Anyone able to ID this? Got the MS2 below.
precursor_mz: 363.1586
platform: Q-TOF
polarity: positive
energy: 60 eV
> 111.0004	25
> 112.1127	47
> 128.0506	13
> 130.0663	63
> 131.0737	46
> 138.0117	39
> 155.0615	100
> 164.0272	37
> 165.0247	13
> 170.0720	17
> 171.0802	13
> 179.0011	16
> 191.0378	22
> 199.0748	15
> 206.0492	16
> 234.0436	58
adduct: [M+H]+
formula: C18H23ClN4O2
groups: alcohol, urea, benzene ring, pyrazole, aryl chloride
smiles: Cc1cn(-c2ccccc2Cl)nc1NC(=O)N(CC(C)(C)O)C1CC1
